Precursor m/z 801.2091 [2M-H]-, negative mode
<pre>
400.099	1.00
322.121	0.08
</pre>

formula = C16H23N3O5S2
instrument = Bruker timsTOF Pro 2
collision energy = 20/40/60 eV combined
ccs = 267.6
